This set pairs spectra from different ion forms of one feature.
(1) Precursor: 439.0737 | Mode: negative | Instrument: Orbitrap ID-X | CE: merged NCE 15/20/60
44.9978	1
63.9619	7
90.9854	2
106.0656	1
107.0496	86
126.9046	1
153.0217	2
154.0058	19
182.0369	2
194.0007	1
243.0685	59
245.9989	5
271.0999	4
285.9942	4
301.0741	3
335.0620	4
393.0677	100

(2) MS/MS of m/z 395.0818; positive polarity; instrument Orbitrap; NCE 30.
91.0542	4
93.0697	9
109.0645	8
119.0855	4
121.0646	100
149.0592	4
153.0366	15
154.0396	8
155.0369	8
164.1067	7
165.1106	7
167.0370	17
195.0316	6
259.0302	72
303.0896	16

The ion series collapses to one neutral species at 394.0755 from 439.0737 as [M+HCOO]-, 394.0745 from 395.0818 as [M+H]+.
Formula: C18H19ClN2O4S
What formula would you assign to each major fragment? from the [M+HCOO]- precursor, 393.0677 C18H18ClN2O4S-; 243.0685 C14H12ClN2-; 154.0058 C7H5ClNO-; 107.0496 C7H7O-; 63.9619 O2S-
Structure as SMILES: Cc1cccc(OCC(=O)Nc2ccc(Cl)c(N3CCCS3(=O)=O)c2)c1
